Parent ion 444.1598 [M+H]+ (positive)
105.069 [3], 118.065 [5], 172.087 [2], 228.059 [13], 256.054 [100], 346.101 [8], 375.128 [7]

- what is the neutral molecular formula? C23H21N7OS
- What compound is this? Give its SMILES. Cc1nn(C)c2nc(-c3cccs3)cc(C(=O)NCc3ccccc3Cn3cncn3)c12
- Instrument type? Orbitrap ID-X
- Energy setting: 30% (normalized)
